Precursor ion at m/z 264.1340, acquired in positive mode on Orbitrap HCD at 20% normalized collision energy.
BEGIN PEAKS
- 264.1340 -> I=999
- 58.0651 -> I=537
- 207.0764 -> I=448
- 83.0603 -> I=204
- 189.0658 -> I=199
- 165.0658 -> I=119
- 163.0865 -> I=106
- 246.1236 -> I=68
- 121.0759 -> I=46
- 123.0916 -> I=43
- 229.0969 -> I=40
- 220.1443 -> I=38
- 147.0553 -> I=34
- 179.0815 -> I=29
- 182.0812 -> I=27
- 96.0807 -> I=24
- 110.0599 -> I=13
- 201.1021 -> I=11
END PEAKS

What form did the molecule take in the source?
[M+H]+
Calc. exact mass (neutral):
263.1270
Proposed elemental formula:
C13H17N3O3
Fragmentation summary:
207.0764 C10H11N2O3+; 189.0658 C10H9N2O2+; 165.0658 C8H9N2O2+; 83.0603 C4H7N2+; 58.0651 C3H8N+
Which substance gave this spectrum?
1-cyclopropyl-2-(1-methyl-1H-pyrazol-5-yl)-6-oxopiperidine-3-carboxylic acid
Give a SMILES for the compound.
Cn1nccc1C1C(C(=O)O)CCC(=O)N1C1CC1
